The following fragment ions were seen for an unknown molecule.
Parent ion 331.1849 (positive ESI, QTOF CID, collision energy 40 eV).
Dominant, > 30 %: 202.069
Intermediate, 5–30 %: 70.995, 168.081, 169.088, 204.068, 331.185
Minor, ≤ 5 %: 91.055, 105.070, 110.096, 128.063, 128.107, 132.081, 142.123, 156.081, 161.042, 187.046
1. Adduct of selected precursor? [M+H]+
2. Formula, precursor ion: C19H27N2OS+
3. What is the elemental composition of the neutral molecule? C19H26N2OS
4. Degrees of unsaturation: 8
5. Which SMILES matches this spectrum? CC1CCN(Cc2csc(CCc3ccccc3)n2)CC1CO
